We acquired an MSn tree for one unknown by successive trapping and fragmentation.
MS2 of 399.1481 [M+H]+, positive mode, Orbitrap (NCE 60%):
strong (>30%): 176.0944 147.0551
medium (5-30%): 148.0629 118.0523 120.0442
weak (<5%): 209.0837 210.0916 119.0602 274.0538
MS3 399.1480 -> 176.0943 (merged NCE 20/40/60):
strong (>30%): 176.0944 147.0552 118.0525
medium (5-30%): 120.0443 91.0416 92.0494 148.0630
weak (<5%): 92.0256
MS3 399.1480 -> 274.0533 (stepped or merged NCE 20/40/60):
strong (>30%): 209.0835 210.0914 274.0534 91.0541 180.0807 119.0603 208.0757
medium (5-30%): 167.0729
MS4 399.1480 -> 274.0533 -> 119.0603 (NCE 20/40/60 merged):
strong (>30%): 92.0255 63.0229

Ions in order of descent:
C20H23N4O3S+ -(C10H11N2O2S)-> C10H12N2O+
C20H23N4O3S+ -(C6H11N3)-> C14H12NO3S+
Best-fit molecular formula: C20H22N4O3S. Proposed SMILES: Cc1ccc(S(=O)(=O)Nc2ccccc2C(=O)NCCCn2ccnc2)cc1.
